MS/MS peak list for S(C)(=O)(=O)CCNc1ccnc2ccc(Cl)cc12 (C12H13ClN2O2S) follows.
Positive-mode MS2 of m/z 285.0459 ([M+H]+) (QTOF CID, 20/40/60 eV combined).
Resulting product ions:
S > 30 %: 205.054 [C11H10ClN2+] / 285.048 [C12H14ClN2O2S+]. M 5–30 %: 178.032 / 151.019 / 143.063 / 190.030. W ≤ 5 %: 203.038 [C11H8ClN2+] / 163.019.
CCS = 159.8
